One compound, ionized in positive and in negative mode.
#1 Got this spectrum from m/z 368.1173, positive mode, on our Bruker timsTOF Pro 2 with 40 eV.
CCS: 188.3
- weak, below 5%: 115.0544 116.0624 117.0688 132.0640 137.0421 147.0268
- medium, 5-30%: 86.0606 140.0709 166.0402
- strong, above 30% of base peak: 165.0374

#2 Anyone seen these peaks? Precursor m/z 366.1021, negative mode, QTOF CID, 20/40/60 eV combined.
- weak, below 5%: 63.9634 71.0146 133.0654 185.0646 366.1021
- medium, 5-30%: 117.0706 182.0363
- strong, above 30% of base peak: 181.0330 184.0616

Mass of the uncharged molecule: 367.1100 from 368.1173 as [M+H]+; 367.1094 from 366.1021 as [M-H]-.
formula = C17H21NO6S
fragments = from the [M+H]+ precursor, 165.0374 C9H9OS+, 140.0709 C7H10NO2+, 137.0421 C8H9S+, 116.0624 C9H8+, 86.0606 C4H8NO+
smiles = O=C(O)C1COCCN1C(=O)CCS(=O)(=O)c1ccc2c(c1)CCC2
